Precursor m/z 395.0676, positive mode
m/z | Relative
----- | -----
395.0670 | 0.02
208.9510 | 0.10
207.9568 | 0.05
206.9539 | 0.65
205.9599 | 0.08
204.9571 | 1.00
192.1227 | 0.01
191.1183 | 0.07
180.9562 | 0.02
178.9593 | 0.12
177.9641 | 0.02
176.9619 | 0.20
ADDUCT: [M+H]+
NEUTRAL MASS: 394.0599
FORMULA: C17H16Cl2N4O3
PRECURSOR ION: C17H17Cl2N4O3+
SMILES: CCOc1ccc(N(CCC#N)C(=O)Cn2ncc(Cl)c(Cl)c2=O)cc1
NAME: N-(2-cyanoethyl)-2-(4,5-dichloro-6-oxo-1,6-dihydropyridazin-1-yl)-N-(4-ethoxyphenyl)acetamide
INSTRUMENT: Bruker timsTOF Pro 2
COLLISION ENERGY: 20 eV
CCS: 187.1
